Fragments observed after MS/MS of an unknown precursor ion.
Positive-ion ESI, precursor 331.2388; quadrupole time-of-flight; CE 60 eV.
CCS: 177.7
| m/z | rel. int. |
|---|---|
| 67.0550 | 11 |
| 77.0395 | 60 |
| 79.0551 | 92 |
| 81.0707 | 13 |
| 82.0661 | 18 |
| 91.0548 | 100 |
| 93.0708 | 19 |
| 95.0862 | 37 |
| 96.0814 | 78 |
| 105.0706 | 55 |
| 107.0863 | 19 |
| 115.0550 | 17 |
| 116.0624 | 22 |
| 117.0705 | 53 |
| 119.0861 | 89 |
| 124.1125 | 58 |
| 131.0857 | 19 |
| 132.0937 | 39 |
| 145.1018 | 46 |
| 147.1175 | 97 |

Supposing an [M+H]+ ion, M works out to 331.2388 - 1.0073 = 330.2315 Da.
Note: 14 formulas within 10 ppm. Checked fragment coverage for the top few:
C20H30N2O2 +2.4 ppm, 100%
C13H27FN8O +7.1 ppm, 86%
C15H28F2N6 -8.6 ppm, 86%
C25H30 -9.8 ppm, 84%
Result: C20H30N2O2 explains the most MS/MS signal at +2.4 ppm, RDBE 7.
Interpreting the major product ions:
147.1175 C11H15+, loss of C9H16N2O2
124.1125 C8H14N+, loss of C12H17NO2
119.0861 C9H11+, loss of C11H20N2O2
96.0814 C6H10N+, loss of C14H21NO2
91.0548 C7H7+, loss of C13H24N2O2; benzyl/tropylium
79.0551 C6H7+, loss of C14H24N2O2
77.0395 C6H5+, loss of C14H26N2O2; phenyl
Answer: C20H30N2O2, C1(O)CCN(C(=O)NCCc2c(C)cc(C)cc2C)C2(CCC2)C1
